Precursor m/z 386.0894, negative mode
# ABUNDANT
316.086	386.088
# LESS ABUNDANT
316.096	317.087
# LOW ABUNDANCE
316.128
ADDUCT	[M-H]-
FORMULA	C17H17ClF3N3O2
SMILES	C1CN(C(=O)c2cnn(-c3cccc(Cl)c3)c2)CCC(O)(C(F)(F)F)C1
INSTRUMENT	Bruker timsTOF Pro 2
COLLISION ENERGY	20 eV
CCS	181.7
